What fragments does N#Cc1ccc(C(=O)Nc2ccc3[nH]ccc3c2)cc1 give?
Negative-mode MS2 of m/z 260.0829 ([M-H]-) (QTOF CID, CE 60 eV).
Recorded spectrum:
# above 30% of base peak
102.0345 [C7H4N-]
# 5-30%
114.0343 [C8H4N-] 129.0460 [C8H5N2-] 157.0411 [C9H5N2O-]
